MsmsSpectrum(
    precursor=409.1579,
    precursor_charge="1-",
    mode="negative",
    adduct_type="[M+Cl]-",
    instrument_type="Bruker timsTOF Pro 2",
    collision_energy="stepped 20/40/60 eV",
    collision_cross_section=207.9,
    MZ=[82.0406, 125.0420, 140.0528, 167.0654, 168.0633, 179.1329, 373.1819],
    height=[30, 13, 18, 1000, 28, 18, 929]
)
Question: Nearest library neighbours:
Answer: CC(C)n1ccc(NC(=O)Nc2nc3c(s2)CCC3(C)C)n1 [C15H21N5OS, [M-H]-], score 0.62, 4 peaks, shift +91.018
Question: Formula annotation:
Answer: C18H26N6OS
Question: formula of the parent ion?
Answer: C18H26ClN6OS-
Question: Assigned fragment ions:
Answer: 373.1819 C18H25N6OS-, 167.0654 C8H11N2S-, 82.0406 C3H4N3-
Question: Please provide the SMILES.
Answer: CC1CCc2nc(NC(=O)Nc3ccn(C4CCN(C)CC4)n3)sc2C1
